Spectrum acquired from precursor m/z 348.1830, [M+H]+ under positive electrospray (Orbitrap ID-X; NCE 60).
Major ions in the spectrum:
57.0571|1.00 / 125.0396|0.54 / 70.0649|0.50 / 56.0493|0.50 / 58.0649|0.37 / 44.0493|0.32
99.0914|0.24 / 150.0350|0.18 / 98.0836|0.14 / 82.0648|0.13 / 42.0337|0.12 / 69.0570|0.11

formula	C17H22FN5O2
smiles	c1(-c2cn(CC(=O)N3CCN(C)CC3)nn2)ccc(OCC)c(F)c1
